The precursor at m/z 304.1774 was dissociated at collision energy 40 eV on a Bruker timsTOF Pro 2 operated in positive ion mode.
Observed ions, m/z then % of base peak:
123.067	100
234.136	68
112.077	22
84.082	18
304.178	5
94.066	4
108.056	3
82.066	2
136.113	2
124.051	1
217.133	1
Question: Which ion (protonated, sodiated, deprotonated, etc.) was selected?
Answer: [M+H]+
Question: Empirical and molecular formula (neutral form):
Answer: C15H21N5O2
Question: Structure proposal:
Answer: c1cn(C)c(-c2noc(C3CCN(C(=O)C(C)C)CC3)n2)n1
